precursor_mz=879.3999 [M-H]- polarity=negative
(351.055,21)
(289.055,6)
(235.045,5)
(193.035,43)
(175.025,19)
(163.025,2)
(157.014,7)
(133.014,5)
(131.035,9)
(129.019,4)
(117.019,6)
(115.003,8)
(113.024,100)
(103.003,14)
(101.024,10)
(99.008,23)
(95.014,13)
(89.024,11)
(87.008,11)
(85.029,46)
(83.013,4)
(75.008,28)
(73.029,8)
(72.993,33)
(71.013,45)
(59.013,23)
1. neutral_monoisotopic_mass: 880.4093
2. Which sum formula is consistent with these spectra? C44H64O18
3. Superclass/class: Prenol lipids / Terpene glycosides
4. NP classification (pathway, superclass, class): Terpenoids / Triterpenoids
5. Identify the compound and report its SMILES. CC12CCC3(C)C(OC(C)=O)CC(C)(C(=O)O)CC3C1=CC(=O)C1C3(C)CCC(OC4OC(C(=O)O)C(O)C(O)C4OC4OC(C(=O)O)C(O)C(O)C4O)C(C)(C)C3CCC12C
6. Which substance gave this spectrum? 22-Acetoxyglycyrrhizin
7. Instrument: Orbitrap ID-X
8. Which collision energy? 45% (normalized)
